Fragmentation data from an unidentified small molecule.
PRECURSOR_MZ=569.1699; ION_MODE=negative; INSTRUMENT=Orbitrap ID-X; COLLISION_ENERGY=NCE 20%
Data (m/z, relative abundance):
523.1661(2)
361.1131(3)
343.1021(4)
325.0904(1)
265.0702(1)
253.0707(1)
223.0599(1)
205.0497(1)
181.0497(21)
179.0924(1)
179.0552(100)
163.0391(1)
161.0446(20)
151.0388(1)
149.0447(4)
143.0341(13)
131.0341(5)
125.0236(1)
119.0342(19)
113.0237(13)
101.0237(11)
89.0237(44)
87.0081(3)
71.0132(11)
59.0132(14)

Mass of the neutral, [M+HCOO]- basis: 569.1699 - 44.9982 = 524.1717 Da
Only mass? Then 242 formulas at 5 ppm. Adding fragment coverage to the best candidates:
C23H26F2N4O8 -0.3 ppm, 99%
C19H22F6N8O3 -0.4 ppm, 99%
C21H32O15 -4.6 ppm, 98%
Equal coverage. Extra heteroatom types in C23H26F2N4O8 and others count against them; C21H32O15 stands (-4.6 ppm, RDBE 6).
Fragments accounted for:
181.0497 C9H9O4-, loss of C13H24O13
179.0552 C6H11O6-, loss of C16H22O11
161.0446 C6H9O5-, loss of C16H24O12
119.0342 C4H7O4-, loss of C18H26O13
89.0237 C3H5O3-, loss of C19H28O14
Fragment-to-structure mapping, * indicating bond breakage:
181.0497 *C1OC=CC2C(O)C3OC3(CO)C12
179.0552 *OC1OC(CO)C(O)C(O)C1O
161.0446 *C1OC(CO)C(O)C(O)C1O
119.0342 *OC(CO)C(O)C(*)O
The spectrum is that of Rehmannioside A, C21H32O15, SMILES OCC1OC(OCC2OC(OC3OC=CC4C(O)C5OC5(CO)C34)C(O)C(O)C2O)C(O)C(O)C1O.
Metabolite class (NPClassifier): Terpenoids; Monoterpenoids
It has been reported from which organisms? Rehmannia glutinosa
